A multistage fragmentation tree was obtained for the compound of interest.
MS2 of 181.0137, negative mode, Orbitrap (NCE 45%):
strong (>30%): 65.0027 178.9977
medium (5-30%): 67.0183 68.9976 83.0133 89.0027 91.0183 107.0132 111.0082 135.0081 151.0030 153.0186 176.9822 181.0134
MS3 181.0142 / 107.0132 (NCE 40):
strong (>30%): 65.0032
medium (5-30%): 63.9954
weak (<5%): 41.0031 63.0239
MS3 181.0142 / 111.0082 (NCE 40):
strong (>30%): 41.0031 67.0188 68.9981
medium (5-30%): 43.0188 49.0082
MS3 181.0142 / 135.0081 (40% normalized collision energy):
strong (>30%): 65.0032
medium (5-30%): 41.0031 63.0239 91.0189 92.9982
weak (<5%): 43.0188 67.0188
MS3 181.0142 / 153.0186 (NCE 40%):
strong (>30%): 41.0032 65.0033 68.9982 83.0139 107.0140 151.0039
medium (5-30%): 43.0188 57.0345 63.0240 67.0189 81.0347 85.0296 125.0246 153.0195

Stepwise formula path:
C8H5O5-, minus C2H2O3 gives C6H3O2-
C8H5O5-, minus CH2O2 gives C7H3O3-
C8H5O5-, minus CO gives C7H5O4-
ADDUCT	[M-H]-
FORMULA	C8H6O5
CLASS	Benzenoids > Phenols
NP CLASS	Polyketides / Phloroglucinols
NAME	2,4,6-Trihydroxyisophthalaldehyde
SMILES	O=Cc1c(O)cc(O)c(C=O)c1O
REPORTED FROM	Eucalyptus globulus, Bruguiera sexangula, among others
